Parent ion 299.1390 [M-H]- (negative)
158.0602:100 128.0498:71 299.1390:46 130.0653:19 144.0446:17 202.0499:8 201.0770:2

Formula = C17H20N2O3
Groups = amide, methoxy, benzene ring, pyridine
Smiles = COc1ccc2nccc(C(=O)NCC3CCOCC3)c2c1
Instrument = Orbitrap ID-X
Collision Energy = NCE 30%
